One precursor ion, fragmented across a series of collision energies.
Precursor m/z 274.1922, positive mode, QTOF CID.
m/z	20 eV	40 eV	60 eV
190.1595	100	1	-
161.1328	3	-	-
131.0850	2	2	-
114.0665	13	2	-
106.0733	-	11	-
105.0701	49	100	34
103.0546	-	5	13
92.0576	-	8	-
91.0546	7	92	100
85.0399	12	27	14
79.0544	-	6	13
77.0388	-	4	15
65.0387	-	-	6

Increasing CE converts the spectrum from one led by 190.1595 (C13H20N+) to one led by 91.0546 (C7H7+).
Which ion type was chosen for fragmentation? [M+H]+
Which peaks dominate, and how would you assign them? 190.1595 C13H20N+; 114.0665 C4H8N3O+; 105.0701 C8H9+; 103.0546 C8H7+; 91.0546 C7H7+; 85.0399 C3H5N2O+; 79.0544 C6H7+; 77.0388 C6H5+
Composition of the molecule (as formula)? C16H23N3O
What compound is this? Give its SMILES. Cc1nnc(CNC(Cc2ccccc2)C(C)(C)C)o1
